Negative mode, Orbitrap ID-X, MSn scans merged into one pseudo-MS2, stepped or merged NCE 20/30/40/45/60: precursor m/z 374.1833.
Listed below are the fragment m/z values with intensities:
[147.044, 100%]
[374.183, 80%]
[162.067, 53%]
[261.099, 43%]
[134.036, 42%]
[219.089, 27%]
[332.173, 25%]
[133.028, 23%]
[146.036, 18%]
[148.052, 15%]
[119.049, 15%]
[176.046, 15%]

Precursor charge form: [M-H]-. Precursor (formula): C18H24N5O4-. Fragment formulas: 261.099 C12H13N4O3-; 219.089 C10H11N4O2-; 162.067 C8H8N3O-; 147.044 C7H5N3O-; 134.036 C6H4N3O-. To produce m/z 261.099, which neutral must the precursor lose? C6H11NO. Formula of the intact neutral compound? C18H25N5O4. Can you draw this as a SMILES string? COc1ccc(NC(=O)C2CCNC(=O)C2)c(N2CCN(C(C)=O)CC2)n1.
